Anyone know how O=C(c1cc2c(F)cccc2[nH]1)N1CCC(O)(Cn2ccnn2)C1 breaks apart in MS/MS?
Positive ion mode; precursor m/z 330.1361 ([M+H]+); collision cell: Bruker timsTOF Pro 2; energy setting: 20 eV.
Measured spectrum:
mass:
162.0356 169.1091 195.0886 330.1368 82.0654 141.1026 100.0760 126.0557
intensity:
1000 746 469 429 170 104 93 76
Ion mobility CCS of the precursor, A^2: 176.2
